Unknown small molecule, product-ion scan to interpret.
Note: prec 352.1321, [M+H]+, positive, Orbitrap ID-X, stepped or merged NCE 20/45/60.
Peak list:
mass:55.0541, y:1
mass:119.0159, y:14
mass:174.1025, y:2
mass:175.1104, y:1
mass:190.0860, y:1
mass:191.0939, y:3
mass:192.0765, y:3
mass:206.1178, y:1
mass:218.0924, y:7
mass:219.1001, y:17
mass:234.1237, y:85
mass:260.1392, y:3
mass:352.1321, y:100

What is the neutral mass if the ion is [M+H]+? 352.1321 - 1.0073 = 351.1248 Da.
Taking C16H21N3O4S from the 40 candidates at 5 ppm (-1.3 ppm error, RDBE 8).
Taking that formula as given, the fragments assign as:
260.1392 C14H18N3O2+, loss of C2H4O2S
234.1237 C12H16N3O2+, loss of C4H6O2S
219.1001 C11H13N3O2+, loss of C5H9O2S
218.0924 C11H12N3O2+, loss of C5H10O2S
119.0159 C4H7O2S+, loss of C12H15N3O2
For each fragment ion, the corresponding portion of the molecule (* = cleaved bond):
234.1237 *n1nc(C)c2c(C(=O)OC)cc(C(C)C)nc21
119.0159 *C1CCS(=O)(=O)C1
The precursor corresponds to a C16H21N3O4S species with structure COC(=O)c1cc(C(C)C)nc2c1c(C)nn2C1CCS(=O)(=O)C1.
